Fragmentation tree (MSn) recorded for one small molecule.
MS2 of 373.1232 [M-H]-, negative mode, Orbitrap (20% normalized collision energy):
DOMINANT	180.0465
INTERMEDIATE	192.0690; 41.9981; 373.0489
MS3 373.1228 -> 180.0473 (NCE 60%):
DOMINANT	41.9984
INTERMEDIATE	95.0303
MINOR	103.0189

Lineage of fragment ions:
C17H15F2N6O2- -(C8H8FN5)-> C9H7FNO2-
State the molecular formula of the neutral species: C17H16F2N6O2. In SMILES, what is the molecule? Cc1nnnn1-c1cc(NC(=O)NCC(O)c2ccc(F)cc2)ccc1F.
